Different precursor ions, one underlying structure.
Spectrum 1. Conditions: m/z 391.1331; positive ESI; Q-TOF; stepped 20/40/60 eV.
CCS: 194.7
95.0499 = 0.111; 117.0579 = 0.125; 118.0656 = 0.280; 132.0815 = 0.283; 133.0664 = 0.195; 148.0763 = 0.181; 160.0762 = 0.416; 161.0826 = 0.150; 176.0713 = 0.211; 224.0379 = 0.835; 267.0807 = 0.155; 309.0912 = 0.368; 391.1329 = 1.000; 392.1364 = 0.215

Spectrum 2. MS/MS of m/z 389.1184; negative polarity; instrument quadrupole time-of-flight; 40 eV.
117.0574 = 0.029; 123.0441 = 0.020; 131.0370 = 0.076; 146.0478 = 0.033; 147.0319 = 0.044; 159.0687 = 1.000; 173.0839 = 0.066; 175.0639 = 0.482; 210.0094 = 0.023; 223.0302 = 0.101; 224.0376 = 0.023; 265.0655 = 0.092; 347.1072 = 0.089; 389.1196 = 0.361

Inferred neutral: 390.1258 from 391.1331 as [M+H]+; 390.1257 from 389.1184 as [M-H]-
- Elemental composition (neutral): C19H22N2O5S
- What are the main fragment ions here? from the [M-H]- precursor, 347.1072 C17H19N2O4S-, 265.0655 C12H13N2O3S-, 159.0687 C10H9NO-
- What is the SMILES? c1cc2c(cc1S(=O)(=O)N1CCOCC1c1ccc(C)o1)CCCC(=O)N2
